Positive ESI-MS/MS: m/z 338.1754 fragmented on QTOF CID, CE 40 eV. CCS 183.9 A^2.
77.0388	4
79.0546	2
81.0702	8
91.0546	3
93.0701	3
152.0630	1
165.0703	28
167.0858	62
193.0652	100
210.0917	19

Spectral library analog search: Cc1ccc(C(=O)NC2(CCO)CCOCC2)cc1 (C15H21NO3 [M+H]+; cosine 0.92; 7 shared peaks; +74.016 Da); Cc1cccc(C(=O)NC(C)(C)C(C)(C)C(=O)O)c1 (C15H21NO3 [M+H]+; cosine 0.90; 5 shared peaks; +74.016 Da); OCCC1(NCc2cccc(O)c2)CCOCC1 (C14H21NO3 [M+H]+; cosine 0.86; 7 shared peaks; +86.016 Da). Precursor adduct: [M+H]+. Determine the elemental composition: C21H23NO3. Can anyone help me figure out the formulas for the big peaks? 210.0917 C14H12NO+; 193.0652 C14H9O+; 167.0858 C13H11+; 165.0703 C13H9+; 81.0702 C6H9+. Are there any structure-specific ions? 91.0546 = benzyl/tropylium; 77.0388 = phenyl. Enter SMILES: c1c(C(=O)NC2(CCO)CCOCC2)ccc2c1Cc1ccccc1-2.
